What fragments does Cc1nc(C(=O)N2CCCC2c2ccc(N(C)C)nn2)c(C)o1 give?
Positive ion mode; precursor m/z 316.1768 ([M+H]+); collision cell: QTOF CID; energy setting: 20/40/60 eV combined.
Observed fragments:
106.0658 = 5% | 124.0399 = 5% (C6H6NO2+) | 131.0614 = 7% (C8H7N2+) | 133.0778 = 13% (C8H9N2+) | 160.0878 = 6% (C9H10N3+) | 161.0954 = 17% | 174.1035 = 6% (C10H12N3+) | 176.1192 = 100% (C10H14N3+) | 316.1776 = 82% (C16H22N5O2+)
